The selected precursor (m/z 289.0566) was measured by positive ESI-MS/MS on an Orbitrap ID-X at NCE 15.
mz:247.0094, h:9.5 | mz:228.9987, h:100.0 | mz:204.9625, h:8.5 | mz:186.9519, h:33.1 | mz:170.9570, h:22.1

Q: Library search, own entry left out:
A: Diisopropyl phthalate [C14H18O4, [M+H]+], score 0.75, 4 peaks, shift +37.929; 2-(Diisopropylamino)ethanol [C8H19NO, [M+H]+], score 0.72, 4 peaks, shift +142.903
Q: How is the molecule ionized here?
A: [M+H]+
Q: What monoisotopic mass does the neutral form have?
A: 288.0490
Q: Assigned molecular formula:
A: C12H16O4S2
Q: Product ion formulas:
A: 247.0094 C9H11O4S2+; 228.9987 C9H9O3S2+; 204.9625 C6H5O4S2+; 186.9519 C6H3O3S2+; 170.9570 C6H3O2S2+
Q: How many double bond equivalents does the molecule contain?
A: 5
Q: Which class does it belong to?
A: Carboxylic acids and derivatives / Dicarboxylic acids and derivatives
Q: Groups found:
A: ester; thioether
Q: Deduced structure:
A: CC(C)OC(=O)C(C(=O)OC(C)C)=C1SC=CS1
Q: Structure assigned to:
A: malotilate
